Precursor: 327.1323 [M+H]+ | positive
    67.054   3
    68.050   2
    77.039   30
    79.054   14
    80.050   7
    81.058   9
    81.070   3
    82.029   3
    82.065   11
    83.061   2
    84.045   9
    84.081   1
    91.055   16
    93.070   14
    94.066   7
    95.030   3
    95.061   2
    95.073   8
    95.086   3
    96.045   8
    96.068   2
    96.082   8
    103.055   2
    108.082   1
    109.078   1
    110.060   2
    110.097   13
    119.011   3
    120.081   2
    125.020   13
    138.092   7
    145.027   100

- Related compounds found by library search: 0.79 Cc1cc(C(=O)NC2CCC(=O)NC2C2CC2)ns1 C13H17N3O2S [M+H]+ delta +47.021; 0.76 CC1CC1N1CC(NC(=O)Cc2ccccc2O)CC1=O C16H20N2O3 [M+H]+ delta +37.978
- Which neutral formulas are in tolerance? C16H17F3N2O2 (+2.5 ppm), C14H14N8O2 (+3.2 ppm), C19H16F2N2O (+6.0 ppm), C16H23ClN2OS (+9.4 ppm), C14H25F2O2PS (-9.4 ppm); 56 CHNOPSFCl formulas within 10 ppm
- Give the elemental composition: C16H17F3N2O2
- Annotated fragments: 145.027 C7H4F3+; 110.097 C7H12N+; 91.055 C7H7+; 79.054 C6H7+; 77.039 C6H5+
- Is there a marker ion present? 91.055 = benzyl/tropylium; 77.039 = phenyl
- List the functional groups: amide, lactam, benzene ring, aryl fluoride
- Putative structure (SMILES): O=C(Cc1cc(F)c(F)cc1F)NC1CCC(=O)NC1C1CC1
- Which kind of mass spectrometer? Bruker timsTOF Pro 2
- Energy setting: 60 eV
- CCS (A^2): 176.0
